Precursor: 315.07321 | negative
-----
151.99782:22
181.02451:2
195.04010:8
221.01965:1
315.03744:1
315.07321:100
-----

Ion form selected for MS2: [M-H]-. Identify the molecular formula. C15H13FN4OS. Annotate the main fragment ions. 195.04010 C9H8FN2S-; 151.99782 C7H3FNS-. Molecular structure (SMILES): CN(CC(=O)Nc1cccnc1)c1nc2c(F)cccc2s1. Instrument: Orbitrap ID-X. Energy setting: 20% (normalized).
